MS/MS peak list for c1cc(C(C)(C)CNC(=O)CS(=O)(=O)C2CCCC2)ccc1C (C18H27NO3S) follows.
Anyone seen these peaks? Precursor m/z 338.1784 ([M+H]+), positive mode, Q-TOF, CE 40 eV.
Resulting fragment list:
strong (>30%): 105.070
medium (5-30%): 105.996 [C2H4NO2S+] 119.086 [C9H11+] 147.117 [C11H15+]
weak (<5%): 72.081 [C4H10N+] 77.038 [C6H5+] 113.084 [C6H11NO+] 190.123 [C12H16NO+]
CCS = 182.3
